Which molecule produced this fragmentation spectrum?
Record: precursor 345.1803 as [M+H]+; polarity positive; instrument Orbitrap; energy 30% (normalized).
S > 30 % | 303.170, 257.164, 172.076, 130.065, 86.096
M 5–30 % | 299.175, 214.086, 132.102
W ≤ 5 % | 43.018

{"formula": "C19H24N2O4", "smiles": "C(C)(=O)c1cn(CCC(=O)NC(CC(C)C)C(=O)O)c2ccccc12"}
